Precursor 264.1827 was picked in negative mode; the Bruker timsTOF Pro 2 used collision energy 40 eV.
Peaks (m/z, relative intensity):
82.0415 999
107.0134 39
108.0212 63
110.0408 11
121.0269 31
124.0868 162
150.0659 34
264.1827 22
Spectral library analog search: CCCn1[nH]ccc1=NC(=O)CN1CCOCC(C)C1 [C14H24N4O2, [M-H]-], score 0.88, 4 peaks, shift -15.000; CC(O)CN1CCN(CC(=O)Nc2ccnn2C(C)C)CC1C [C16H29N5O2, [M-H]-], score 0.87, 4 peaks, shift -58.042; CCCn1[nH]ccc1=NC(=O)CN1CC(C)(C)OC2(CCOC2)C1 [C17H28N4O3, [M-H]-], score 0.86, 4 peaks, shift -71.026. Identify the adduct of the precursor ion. [M-H]-. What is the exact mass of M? 265.1903. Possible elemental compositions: C13H23N5O (-1.1 ppm), C11H28N3O2P (-7.3 ppm), C13H28FNOS (+9.1 ppm); 6 CHNOPSFCl formulas within 10 ppm. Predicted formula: C13H23N5O. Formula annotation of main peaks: 150.0659 C7H8N3O-; 124.0868 C6H10N3-; 121.0269 C5H3N3O-; 108.0212 C4H2N3O-; 107.0134 C4HN3O-; 82.0415 C3H4N3-. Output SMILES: C(CC)n1nccc1NC(=O)N1CCN(C)CC1C.
